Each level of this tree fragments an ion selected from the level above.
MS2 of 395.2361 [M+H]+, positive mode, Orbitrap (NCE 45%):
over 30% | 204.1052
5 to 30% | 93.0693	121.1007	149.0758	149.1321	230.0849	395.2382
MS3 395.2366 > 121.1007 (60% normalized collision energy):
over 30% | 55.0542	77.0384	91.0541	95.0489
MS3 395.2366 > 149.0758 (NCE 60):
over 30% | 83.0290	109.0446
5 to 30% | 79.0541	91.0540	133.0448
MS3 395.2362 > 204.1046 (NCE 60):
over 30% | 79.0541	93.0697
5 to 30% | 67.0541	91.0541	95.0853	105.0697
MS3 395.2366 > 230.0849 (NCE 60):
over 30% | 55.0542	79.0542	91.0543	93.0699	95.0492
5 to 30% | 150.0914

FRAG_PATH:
C21H35N2O3S+ -(C12H22N2O3S)-> C9H13+
C21H35N2O3S+ -(C12H17NO)-> C9H18NO2S+
C21H35N2O3S+ -(C11H19N)-> C10H16NO3S+
Best-fit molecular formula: C21H34N2O3S. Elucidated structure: O=C(NCC12CC3CC(CC(C3)C1)C2)N1CCC2(CC1)CCS(=O)(=O)CC2.
